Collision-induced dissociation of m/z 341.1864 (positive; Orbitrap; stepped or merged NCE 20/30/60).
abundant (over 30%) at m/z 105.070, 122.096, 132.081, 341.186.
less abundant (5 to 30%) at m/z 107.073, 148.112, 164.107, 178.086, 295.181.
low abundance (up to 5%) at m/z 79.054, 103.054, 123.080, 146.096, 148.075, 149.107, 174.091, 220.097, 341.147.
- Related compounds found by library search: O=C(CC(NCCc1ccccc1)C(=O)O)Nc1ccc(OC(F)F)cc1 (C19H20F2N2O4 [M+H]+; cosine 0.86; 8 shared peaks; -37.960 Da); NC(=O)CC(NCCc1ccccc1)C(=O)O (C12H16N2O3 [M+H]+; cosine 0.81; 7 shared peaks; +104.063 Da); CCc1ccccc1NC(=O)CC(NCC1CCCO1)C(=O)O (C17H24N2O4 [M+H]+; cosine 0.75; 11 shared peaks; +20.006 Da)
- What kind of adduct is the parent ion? [M+H]+
- What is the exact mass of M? 340.1787
- Chemical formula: C20H24N2O3
- What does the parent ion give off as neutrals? CH2O2 (formic acid (or H2O + CO)) to 295.181
- Record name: 4-((2,5-dimethylphenyl)amino)-4-oxo-2-(phenethylamino)butanoic acid
- Structure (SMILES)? Cc1ccc(C)c(NC(=O)CC(NCCc2ccccc2)C(=O)O)c1
